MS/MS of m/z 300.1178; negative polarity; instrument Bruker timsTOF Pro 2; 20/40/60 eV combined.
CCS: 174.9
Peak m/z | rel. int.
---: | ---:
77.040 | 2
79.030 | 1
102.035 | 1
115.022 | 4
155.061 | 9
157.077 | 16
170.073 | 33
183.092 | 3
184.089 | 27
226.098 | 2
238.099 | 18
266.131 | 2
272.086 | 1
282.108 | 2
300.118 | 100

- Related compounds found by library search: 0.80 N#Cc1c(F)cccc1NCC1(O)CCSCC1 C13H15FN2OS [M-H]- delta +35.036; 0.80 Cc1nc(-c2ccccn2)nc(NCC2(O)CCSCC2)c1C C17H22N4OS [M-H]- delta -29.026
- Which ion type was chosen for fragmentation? [M-H]-
- Exact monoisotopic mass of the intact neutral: 301.1249
- Molecular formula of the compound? C16H19N3OS
- Please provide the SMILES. OC1(CNc2ccnc(-c3ccccc3)n2)CCSCC1
